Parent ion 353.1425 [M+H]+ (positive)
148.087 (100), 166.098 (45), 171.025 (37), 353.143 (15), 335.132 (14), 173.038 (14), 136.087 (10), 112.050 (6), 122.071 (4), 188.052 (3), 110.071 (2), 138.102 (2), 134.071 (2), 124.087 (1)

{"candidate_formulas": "C17H22FN2O3P (0.0 ppm), C16H18F2N4O3 (+1.5 ppm), C19H17FN4O2 (+4.7 ppm), C10H20F4N4O5 (-5.0 ppm); 38 CHNOPSFCl formulas within 5 ppm", "formula": "C16H18F2N4O3", "neutral_losses": "H2O (water) to 335.132", "smiles": "COc1ccc(F)c(C(=O)NCC2CCC(c3n[nH]c(C)n3)O2)c1F", "name": "2,6-difluoro-3-methoxy-N-{[(2R,5S)-5-(3-methyl-1H-1,2,4-triazol-5-yl)oxolan-2-yl]methyl}benzamide", "instrument": "Orbitrap ID-X", "collision_energy": "30% (normalized)"}
